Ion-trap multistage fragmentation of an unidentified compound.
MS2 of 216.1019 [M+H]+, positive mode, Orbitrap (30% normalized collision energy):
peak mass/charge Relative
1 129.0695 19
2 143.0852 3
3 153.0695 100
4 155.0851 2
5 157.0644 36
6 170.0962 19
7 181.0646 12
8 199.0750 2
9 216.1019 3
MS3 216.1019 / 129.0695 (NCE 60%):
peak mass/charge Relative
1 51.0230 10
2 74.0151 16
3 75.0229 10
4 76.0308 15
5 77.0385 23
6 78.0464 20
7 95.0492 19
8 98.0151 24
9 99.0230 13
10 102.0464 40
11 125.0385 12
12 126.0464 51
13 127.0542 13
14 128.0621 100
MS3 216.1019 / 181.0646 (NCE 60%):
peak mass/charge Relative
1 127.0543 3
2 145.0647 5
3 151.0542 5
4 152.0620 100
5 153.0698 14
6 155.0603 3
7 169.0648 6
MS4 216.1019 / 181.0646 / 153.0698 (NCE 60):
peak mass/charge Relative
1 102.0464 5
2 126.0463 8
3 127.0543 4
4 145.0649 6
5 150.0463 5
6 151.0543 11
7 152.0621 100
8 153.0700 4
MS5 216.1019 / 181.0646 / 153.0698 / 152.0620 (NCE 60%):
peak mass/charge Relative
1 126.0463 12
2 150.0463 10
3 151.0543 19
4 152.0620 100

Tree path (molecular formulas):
C13H14NO2+, minus C3H5NO2 gives C10H9+
C13H14NO2+, minus H5NO gives C13H9O+, minus CO gives C12H9+, minus H gives C12H8+
formula: C13H13NO2
smiles: NC(Cc1cccc2ccccc12)C(=O)O
